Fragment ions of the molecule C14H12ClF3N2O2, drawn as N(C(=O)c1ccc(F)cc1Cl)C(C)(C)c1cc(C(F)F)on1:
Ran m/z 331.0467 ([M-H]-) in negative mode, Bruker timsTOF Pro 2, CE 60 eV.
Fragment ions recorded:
above 30% of base peak: 118.011 [C4H2F2NO-]
5-30%: 65.999, 70.994
below 5%: 70.011
